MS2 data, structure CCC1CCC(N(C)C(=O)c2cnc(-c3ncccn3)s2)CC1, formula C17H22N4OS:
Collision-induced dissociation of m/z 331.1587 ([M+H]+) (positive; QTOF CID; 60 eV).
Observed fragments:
79.029 4 <C4H3N2+>, 93.045 8, 106.041 5, 120.057 28, 123.002 5 <C5H3N2S+>, 137.018 15 <C6H5N2S+>, 162.013 7 <C7H4N3S+>, 164.029 100 <C7H6N3S+>
Collision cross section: 183.1
